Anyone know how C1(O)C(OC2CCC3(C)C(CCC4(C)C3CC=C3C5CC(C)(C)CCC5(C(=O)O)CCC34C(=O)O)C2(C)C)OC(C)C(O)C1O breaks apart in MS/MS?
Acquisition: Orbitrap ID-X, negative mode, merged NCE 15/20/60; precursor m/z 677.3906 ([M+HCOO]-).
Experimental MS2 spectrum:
msms <- data.frame(mz = c(587.3931, 631.3834, 327.2137),
  intensity = c(100, 20, 7))
